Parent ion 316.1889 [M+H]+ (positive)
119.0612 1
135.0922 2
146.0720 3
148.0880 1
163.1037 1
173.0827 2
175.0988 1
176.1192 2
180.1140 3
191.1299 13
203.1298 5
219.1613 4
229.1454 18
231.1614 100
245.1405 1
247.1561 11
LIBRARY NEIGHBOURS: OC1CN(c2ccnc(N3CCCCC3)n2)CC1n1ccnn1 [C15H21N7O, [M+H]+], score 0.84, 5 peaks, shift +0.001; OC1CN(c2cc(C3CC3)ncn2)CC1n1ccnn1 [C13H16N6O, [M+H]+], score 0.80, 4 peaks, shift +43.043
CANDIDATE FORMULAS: C15H21N7O (+2.7 ppm), C19H25NO3 (-5.8 ppm), C16H26FNO4 (-9.4 ppm), C9H26ClN7O3 (+9.7 ppm); 22 CHNOPSFCl formulas within 10 ppm
FORMULA: C15H21N7O
SMILES: OC1CN(c2cc(N3CCCCC3)ncn2)CC1n1ccnn1
NAME: rac-(3R,4R)-1-[6-(piperidin-1-yl)pyrimidin-4-yl]-4-(1H-1,2,3-triazol-1-yl)pyrrolidin-3-ol
INSTRUMENT: Bruker timsTOF Pro 2
COLLISION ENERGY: 40 eV
CCS: 178.2
